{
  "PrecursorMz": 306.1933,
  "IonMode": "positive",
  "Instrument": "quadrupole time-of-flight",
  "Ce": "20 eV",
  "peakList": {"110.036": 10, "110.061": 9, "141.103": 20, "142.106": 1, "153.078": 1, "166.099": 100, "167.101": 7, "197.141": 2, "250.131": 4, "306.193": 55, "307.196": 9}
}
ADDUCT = [M+H]+
FORMULA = C15H23N5O2
PRECURSOR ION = C15H24N5O2+
FRAGMENTS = 250.131 C11H16N5O2+, 166.099 C8H12N3O+, 141.103 C7H13N2O+, 110.061 C6H8NO+, 110.036 C4H4N3O+
NEUTRAL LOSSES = C4H8 (butene) to 250.131
RDBE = 7
SMILES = Cc1noc(C)c1CN(C)C(=O)Nc1cnn(CC(C)C)c1
